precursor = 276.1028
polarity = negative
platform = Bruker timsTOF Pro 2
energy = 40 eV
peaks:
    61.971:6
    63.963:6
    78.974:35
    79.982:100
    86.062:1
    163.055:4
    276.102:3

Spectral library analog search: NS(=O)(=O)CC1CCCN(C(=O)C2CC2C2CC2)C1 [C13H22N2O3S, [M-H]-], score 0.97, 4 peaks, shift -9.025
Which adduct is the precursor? [M-H]-
How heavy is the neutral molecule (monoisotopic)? 277.1096
Formulas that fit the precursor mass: C10H19N3O4S (+1.6 ppm), C10H17ClFN5O (-1.8 ppm), C13H18F3NS (-4.1 ppm); 26 CHNOPSFCl formulas within 10 ppm
Anyone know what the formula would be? C10H19N3O4S
Calculated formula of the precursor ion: C10H18N3O4S-
RDB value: 3
Give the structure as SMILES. NS(=O)(=O)C1CCCN(C(=O)N2CCOCC2)C1
What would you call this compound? 1-(morpholine-4-carbonyl)piperidine-3-sulfonamide
